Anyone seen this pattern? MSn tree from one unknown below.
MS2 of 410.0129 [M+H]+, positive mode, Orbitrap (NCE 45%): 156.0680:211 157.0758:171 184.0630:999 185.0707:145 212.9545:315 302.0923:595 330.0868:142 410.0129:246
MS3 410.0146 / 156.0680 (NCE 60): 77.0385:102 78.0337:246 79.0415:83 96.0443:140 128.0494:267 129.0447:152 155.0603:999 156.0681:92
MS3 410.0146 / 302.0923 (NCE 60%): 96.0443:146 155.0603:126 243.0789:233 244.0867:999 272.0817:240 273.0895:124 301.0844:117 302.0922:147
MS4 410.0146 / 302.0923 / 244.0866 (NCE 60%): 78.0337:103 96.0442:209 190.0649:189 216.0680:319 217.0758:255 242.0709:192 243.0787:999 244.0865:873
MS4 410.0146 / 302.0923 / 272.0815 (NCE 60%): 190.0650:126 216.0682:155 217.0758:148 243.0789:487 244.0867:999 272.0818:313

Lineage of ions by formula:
C19H13BrN3O3+, minus C9H5BrNO3 gives C10H8N2+
C19H13BrN3O3+, minus CHBrO gives C18H12N3O2+, minus CH2O gives C17H10N3O+
Question: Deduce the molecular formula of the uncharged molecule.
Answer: C19H12BrN3O3
Question: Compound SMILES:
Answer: Brc1cc2c(cc1C=Nc1c(-c3ccco3)nc3ccccn13)OCO2
